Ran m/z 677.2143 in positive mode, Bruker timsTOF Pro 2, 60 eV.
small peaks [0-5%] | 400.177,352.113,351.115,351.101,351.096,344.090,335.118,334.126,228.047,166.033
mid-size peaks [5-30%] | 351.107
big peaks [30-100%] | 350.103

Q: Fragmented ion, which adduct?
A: [2M+Na]+
Q: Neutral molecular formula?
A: C16H14FN5O2
Q: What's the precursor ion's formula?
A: C32H28F2N10NaO4+
Q: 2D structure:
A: Cn1nc(C(=O)N2CC(c3ccccc3F)C2)c2nc[nH]c(=O)c21
Q: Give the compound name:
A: 3-[3-(2-fluorophenyl)azetidine-1-carbonyl]-1-methyl-1H,6H,7H-pyrazolo[4,3-d]pyrimidin-7-one
